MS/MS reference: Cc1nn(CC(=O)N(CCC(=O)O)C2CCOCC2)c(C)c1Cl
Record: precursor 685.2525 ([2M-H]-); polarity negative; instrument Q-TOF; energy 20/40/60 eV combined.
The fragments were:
143.038 5
172.098 31
270.101 49
342.122 100
CCS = 262.8
